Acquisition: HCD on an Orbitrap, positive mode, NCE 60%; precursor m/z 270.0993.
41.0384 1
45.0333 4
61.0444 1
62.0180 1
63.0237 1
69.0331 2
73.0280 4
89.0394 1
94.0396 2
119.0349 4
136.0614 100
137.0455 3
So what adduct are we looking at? [M+H]+
Which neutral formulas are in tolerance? C10H20FNO2S2 (+0.3 ppm), C10H12FN5O3 (-1.5 ppm), C11H16N3O3P (-3.4 ppm); 10 CHNOPSFCl formulas within 5 ppm
Chemical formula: C10H12FN5O3
Major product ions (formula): 136.0614 C5H6N5+; 119.0349 C5H3N4+; 73.0280 C3H5O2+; 45.0333 C2H5O+
Which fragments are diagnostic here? 136.0614 = protonated adenine
Structure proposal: Nc1ncnc2c1ncn2C1OC(CO)C(O)C1F
